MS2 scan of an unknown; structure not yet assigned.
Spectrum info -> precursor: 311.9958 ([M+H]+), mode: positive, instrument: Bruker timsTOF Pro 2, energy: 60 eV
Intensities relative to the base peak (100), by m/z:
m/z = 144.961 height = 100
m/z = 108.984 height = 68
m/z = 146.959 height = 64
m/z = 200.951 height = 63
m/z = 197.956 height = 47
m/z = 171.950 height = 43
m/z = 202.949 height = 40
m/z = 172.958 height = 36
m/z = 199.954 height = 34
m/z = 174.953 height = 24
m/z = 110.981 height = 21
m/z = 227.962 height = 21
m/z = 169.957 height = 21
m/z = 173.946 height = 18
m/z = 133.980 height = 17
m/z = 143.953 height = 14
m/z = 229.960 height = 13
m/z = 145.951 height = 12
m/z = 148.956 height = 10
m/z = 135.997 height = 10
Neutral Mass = 310.9864
Precursor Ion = C12H8Cl2N3O3+
Fragments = 200.951 C8H3Cl2O2+; 144.961 C6H3Cl2+; 108.984 C6H2Cl+
Formula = C12H7Cl2N3O3
Rdbe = 10
Groups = imide, benzene ring, aryl chloride
Smiles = Cc1noc(CN2C(=O)c3cc(Cl)c(Cl)cc3C2=O)n1
